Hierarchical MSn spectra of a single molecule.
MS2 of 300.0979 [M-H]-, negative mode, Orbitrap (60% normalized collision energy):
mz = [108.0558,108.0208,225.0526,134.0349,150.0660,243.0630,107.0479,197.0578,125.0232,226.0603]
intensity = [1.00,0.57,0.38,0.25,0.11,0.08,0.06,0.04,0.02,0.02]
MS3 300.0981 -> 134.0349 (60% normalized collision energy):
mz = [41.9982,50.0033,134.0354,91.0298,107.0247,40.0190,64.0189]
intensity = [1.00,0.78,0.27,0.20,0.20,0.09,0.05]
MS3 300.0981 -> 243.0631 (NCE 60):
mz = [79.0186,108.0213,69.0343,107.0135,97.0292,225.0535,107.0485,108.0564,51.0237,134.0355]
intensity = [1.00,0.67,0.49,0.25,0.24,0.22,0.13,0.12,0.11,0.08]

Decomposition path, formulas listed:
C15H14N3O4- -(C3H5O)-> C12H9N3O3-
Q: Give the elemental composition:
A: C15H15N3O4
Q: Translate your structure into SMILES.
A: COc1ccc(Oc2ncccc2NC(C)=O)c(C(N)=O)c1
